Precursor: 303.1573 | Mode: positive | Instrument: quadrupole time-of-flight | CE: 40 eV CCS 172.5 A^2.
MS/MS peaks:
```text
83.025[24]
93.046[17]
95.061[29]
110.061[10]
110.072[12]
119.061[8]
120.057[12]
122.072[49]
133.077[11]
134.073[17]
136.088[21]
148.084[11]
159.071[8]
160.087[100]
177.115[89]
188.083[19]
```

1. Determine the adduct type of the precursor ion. [M+H]+
2. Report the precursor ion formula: C14H19N6O2+
3. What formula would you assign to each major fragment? 177.115 C9H13N4+, 160.087 C9H10N3+, 122.072 C6H8N3+, 95.061 C5H7N2+, 83.025 C3H3N2O+
4. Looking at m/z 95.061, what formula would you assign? C5H7N2+
5. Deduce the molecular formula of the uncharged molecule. C14H18N6O2
6. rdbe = 9
7. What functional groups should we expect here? amide; aniline nitrogen; pyrrolidine
8. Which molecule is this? N-[3-(3-methyl-1,2,4-oxadiazol-5-yl)-1-(3-methylpyrazin-2-yl)pyrrolidin-3-yl]acetamide
9. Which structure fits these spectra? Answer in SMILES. CC(=O)NC1(c2nc(C)no2)CCN(c2nccnc2C)C1
